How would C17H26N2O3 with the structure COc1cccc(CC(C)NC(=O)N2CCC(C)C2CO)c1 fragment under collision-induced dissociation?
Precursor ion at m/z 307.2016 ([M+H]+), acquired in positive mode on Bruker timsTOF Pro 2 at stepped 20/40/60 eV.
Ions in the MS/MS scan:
81.070=6 C6H9+; 98.097=17 C6H12N+; 116.107=100 C6H14NO+; 121.065=21 C8H9O+;
142.087=10 C7H12NO2+; 149.097=15 C10H13O+; 166.123=11 C10H16NO+; 307.202=20 C17H27N2O3+
Ion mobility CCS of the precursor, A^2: 166.6
